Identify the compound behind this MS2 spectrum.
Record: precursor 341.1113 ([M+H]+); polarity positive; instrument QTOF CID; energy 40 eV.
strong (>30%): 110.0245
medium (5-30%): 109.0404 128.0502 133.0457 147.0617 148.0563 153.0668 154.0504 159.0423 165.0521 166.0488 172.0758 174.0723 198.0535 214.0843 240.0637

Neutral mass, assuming [M+H]+: 341.1113 - 1.0073 = 340.1040 Da.
For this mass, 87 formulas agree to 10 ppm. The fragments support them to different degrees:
C9H15F3N8OS -0.4 ppm, 100%
C11H13FN8O4 -1.0 ppm, 100%
C16H15F3N2O3 +1.6 ppm, 100%
C14H12N8O3 +2.3 ppm, 100%
Coverage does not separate C16H15F3N2O3 from C14H12N8O3; the formula is C16H15F3N2O3 (+1.6 ppm, RDBE 9).
Fragment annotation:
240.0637 C12H9F3NO+, loss of C4H7NO2
214.0843 C11H11F3N+, loss of C5H5NO3
198.0535 C10H7F3N+, loss of C6H9NO3
172.0758 C11H10NO+, loss of C5H6F3NO2
166.0488 C8H8NO3+, loss of C8H8F3N
159.0423 C8H6F3+, loss of C8H10N2O3
154.0504 C7H8NO3+, loss of C9H8F3N
Fragment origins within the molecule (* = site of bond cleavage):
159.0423 *C(*)c1ccccc1C(F)(F)F
These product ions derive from Cc1cc(C(=O)N2CCOC(c3ccccc3C(F)(F)F)C2)no1, molecular formula C16H15F3N2O3.
